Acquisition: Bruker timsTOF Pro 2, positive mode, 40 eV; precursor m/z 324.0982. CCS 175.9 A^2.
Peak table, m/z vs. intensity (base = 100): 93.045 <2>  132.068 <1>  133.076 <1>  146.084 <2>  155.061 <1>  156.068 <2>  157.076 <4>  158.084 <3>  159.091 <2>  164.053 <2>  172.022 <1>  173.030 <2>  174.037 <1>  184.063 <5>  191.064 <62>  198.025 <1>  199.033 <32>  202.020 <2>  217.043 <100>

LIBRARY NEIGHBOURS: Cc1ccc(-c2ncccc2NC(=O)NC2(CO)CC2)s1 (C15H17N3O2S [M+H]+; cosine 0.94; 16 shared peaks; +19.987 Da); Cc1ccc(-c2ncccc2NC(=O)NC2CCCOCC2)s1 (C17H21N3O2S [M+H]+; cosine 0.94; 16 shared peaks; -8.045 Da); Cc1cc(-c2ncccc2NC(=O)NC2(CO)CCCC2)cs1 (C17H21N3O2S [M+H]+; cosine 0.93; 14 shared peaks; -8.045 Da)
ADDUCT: [M+H]+
FORMULA: C15H15F2N3OS
SMILES: Cc1cc(-c2ncccc2NC(=O)NC2CC(F)(F)C2)cs1
